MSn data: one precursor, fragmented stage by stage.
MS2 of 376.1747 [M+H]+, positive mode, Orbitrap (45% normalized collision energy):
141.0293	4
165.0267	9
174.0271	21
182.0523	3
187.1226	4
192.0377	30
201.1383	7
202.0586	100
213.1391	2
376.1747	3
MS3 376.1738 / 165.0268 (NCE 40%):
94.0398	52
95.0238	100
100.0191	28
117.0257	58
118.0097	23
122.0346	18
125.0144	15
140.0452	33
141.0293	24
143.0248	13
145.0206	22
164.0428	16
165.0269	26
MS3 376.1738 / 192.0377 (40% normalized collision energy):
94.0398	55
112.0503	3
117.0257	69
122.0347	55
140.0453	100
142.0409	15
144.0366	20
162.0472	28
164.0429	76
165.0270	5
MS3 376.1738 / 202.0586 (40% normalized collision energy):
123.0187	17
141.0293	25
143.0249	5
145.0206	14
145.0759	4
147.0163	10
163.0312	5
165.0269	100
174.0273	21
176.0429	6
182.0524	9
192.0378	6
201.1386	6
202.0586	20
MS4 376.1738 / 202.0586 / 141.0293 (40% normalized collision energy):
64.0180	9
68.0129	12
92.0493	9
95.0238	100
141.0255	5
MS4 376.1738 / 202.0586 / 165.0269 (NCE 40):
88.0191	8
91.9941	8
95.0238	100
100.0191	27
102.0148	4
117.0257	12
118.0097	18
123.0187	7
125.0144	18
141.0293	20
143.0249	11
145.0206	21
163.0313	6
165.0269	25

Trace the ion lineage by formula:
C19H21F3N5+, minus C11H18FN3 gives C8H3F2N2+
C19H21F3N5+, minus C11H14N2 gives C8H7F3N3+, minus FH4N gives C8H3F2N2+
From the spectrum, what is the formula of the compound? C19H20F3N5. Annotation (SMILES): CC(C)(C)c1nc2ccccc2n1C1CN(c2nccc(C(F)(F)F)n2)C1.
